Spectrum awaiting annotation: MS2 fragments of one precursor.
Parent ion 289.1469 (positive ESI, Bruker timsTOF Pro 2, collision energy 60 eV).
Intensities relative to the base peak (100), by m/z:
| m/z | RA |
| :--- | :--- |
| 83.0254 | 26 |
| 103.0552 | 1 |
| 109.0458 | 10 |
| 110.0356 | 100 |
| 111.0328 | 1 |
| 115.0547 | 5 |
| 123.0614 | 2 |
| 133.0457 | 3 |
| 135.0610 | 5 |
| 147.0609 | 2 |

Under [M+H]+, neutral M equals 289.1469 - 1.0073 = 288.1396 Da.
22 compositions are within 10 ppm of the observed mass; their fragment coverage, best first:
C15H17FN4O +3.4 ppm, 99%
C12H18F2N4O2 -0.6 ppm, 94%
C12H21FN4OS -8.3 ppm, 93%
C10H20N6O2S +9.6 ppm, 87%
Scoring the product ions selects C15H17FN4O (mass error +3.4 ppm, RDBE 9).
Explaining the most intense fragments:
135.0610 C9H8F+, loss of C6H10N4O
133.0457 C9H6F+, loss of C6H12N4O
115.0547 C9H7+, loss of C6H11FN4O
110.0356 C4H4N3O+, loss of C11H14FN
109.0458 C7H6F+, loss of C8H12N4O; fluorobenzyl
The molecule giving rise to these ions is c1ccc(C2CCN(C(=O)c3ncn(C)n3)CC2)c(F)c1 (C15H17FN4O).
